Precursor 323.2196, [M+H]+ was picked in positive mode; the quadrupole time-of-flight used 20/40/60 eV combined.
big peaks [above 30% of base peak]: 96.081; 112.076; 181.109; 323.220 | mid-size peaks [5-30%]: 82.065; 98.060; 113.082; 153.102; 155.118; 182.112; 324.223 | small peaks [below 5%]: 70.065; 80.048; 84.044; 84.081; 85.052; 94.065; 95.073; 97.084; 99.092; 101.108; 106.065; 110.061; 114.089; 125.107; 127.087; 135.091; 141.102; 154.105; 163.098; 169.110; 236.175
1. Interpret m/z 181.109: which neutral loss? C7H14N2O
2. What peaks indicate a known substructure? 70.065 = pyrrolinium (proline/pyrrolidine immonium)
3. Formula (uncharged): C15H26N6O2
4. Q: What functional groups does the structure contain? amide; alcohol; tertiary amine; piperazine; pyrrolidine
5. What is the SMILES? CN1CCN(C(=O)CCN2CCC(O)(Cn3ccnn3)C2)CC1
